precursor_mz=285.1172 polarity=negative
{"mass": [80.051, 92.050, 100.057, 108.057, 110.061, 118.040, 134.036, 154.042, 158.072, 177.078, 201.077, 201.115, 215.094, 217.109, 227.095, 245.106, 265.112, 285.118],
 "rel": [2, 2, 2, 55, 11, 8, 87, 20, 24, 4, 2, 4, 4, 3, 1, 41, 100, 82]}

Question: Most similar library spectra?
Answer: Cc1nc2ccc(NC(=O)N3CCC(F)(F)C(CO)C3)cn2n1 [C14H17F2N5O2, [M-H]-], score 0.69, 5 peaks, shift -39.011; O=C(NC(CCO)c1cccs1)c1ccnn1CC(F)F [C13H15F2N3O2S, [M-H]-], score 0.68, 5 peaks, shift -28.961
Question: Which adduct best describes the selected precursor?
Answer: [M-H]-
Question: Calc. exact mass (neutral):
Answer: 286.1241
Question: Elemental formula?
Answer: C12H16F2N4O2
Question: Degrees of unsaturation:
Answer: 6
Question: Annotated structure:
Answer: c1(NC(=O)N2CCOCC2CC(F)F)ccnnc1C
Question: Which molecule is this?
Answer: 3-(2,2-difluoroethyl)-N-(3-methylpyridazin-4-yl)morpholine-4-carboxamide
Question: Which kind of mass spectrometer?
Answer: Bruker timsTOF Pro 2
Question: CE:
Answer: 20 eV
Question: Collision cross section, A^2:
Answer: 162.4
